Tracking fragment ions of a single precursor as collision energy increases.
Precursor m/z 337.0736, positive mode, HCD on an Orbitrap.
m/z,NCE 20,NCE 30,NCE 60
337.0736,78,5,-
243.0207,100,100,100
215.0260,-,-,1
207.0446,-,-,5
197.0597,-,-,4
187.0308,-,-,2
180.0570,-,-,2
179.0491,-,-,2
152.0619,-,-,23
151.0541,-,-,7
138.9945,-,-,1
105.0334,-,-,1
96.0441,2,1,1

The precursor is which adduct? [M+H]+. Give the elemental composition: C19H13ClN2O2. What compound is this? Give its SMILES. c1cccc(C(=O)Nc2ccncc2)c1C(=O)c1ccc(Cl)cc1.
